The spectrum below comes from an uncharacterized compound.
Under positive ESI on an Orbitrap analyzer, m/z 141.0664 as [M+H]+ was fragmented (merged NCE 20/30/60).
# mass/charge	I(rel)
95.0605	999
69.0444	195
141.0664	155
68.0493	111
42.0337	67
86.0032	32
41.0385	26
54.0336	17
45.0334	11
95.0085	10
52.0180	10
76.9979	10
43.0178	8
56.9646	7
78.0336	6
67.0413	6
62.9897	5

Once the [M+H]+ adduct is accounted for, M = 141.0664 - 1.0073 = 140.0591 Da.
2 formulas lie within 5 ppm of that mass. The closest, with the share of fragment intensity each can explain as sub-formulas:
C6H8N2O2 +3.9 ppm, 96%
C3H9FN2O3 -4.3 ppm, 1%
Anyone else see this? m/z 95.0605 fits C5H7N2+ from C6H8N2O2 but nothing from C3H9FN2O3.
Consensus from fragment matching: C6H8N2O2 (+3.9 ppm error, RDBE 4).
Top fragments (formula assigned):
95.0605 C5H7N2+, loss of formic acid (or H2O + CO) (CH2O2)
69.0444 C3H5N2+, loss of C3H4O2
Fragments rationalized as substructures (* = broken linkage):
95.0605 *C(C)n1cccn1
69.0444 *n1cccn1
These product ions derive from n1(C(C)C(=O)O)cccn1, molecular formula C6H8N2O2.
